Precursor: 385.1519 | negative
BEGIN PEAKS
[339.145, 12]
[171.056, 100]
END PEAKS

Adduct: [M+HCOO]-
Candidate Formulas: C18H20N4O3 (+0.5 ppm), C12H26Cl2N6O (-2.4 ppm), C11H25N4O6P (+7.4 ppm); 50 CHNOPSFCl formulas within 10 ppm
Formula: C18H20N4O3
Fragments: 339.145 C18H19N4O3-, 171.056 C10H7N2O-
Smiles: NC(=O)CN(C(=O)c1ccc(=O)n(-c2ccccc2)n1)C1CCCC1
Instrument: Bruker timsTOF Pro 2
Collision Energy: 20 eV
Ccs: 192.3
